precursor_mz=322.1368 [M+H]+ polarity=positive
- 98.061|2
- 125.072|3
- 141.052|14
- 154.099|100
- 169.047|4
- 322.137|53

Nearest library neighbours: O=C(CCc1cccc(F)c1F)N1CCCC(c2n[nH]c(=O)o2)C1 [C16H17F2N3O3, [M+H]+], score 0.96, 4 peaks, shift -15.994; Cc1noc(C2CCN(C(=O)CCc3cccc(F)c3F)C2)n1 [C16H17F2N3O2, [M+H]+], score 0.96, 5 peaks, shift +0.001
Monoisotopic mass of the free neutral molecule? 321.1289
Candidate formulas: C16H17F2N3O2 (+2.0 ppm), C13H21ClF5N (+3.9 ppm), C8H21F2N5O4S (+4.0 ppm), C11H20FN5O3S (+7.6 ppm); 41 CHNOPSFCl formulas within 10 ppm
Give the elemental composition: C16H17F2N3O2
Compound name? 3-(2,5-difluorophenyl)-1-[3-(3-methyl-1,2,4-oxadiazol-5-yl)pyrrolidin-1-yl]propan-1-one
Please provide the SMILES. Cc1noc(C2CCN(C(=O)CCc3cc(F)ccc3F)C2)n1
Instrument: Bruker timsTOF Pro 2
Which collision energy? 20 eV
CCS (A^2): 170.1
